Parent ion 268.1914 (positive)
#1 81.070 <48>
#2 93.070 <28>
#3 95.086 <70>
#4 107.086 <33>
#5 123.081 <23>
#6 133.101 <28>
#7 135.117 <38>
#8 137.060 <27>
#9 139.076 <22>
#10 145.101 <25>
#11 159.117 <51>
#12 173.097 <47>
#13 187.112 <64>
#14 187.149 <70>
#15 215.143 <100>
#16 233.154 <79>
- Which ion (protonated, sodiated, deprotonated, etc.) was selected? [M+NH4]+
- So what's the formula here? C15H22O3
- Determine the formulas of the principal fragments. 233.154 C15H21O2+; 215.143 C15H19O+; 187.149 C14H19+
- Seeing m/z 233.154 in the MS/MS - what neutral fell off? H5NO
- Rings/DBs: 5
- Identify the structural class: Prenol lipids / Terpene lactones
- Translate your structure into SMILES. C=CC(C)(O)CCC=C(C)C1CC=C(C)C(=O)O1
- MS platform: Orbitrap ID-X
- Which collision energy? NCE 20%
